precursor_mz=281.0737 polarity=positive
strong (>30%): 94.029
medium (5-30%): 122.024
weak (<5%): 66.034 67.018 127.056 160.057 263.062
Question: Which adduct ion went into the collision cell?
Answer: [M+H]+
Question: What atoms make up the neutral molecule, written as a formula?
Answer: C13H10F2N2O3
Question: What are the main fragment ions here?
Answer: 122.024 C6H4NO2+, 94.029 C5H4NO+, 66.034 C4H4N+
Question: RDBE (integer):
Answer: 9
Question: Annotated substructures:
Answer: amide; methoxy; benzene ring; pyridine; aryl fluoride
Question: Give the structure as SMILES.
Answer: COc1cc(F)c(NC(=O)c2ncccc2O)cc1F
Question: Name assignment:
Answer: N-(2,5-difluoro-4-methoxyphenyl)-3-hydroxypyridine-2-carboxamide
Question: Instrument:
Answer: Bruker timsTOF Pro 2
Question: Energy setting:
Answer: 40 eV
Question: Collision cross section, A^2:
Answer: 160.2
